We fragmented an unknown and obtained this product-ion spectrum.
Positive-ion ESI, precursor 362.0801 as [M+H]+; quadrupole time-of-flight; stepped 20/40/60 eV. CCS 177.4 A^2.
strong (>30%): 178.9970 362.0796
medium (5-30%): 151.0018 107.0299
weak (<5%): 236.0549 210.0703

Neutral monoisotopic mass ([M+H]+): 362.0801 - 1.0073 = 361.0728 Da
Mass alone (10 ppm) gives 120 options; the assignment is C17H16FN3OS2, error +2.6 ppm, RDBE 11.
Candidate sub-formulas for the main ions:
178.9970 C9H4FOS+, loss of C8H13N3S
151.0018 C8H4FS+, loss of C9H13N3OS
Pieces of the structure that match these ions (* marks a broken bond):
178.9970 *C(=O)c1cc2cc(F)ccc2s1
151.0018 *c1cc2cc(F)ccc2s1
Best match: O=C(c1cc2cc(F)ccc2s1)N1CCCN(c2nccs2)CC1 [C17H16FN3OS2]
